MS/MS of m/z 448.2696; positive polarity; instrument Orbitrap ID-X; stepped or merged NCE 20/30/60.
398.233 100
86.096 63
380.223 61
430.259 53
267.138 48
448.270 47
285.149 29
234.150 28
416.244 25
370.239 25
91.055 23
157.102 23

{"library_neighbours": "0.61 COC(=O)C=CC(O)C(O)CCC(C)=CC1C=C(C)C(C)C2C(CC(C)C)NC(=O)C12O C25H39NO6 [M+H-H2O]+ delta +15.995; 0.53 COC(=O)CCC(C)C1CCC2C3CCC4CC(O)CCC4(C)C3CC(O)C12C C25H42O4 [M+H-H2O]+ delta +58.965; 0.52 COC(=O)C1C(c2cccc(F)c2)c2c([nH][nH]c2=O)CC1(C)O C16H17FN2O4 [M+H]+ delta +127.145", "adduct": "[M+H-H2O]+", "candidate_formulas": "C21H44ClN5S2 (+0.5 ppm), C25H39NO7 (+0.5 ppm), C19H41ClN7O2P (-4.1 ppm), C22H39N7S2 (+4.4 ppm); 38 CHNOPSFCl formulas within 5 ppm", "formula": "C25H39NO7", "fragments": "430.259 C25H36NO5+; 398.233 C24H32NO4+; 380.223 C24H30NO3+; 267.138 C18H19O2+; 86.096 C5H12N+", "groups": "lactam, ketone, alcohol, methoxy", "smiles": "COC1CC(=O)C23C(=O)NC(CC(C)C)C2C(C)=C(C)C(OO)C3C=C(C)CCC(O)C1O"}
